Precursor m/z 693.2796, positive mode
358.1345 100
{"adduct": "[2M+Na]+", "formula": "C17H19F2N3O2", "instrument": "Bruker timsTOF Pro 2", "collision_energy": "20/40/60 eV combined", "ccs": "268.4"}
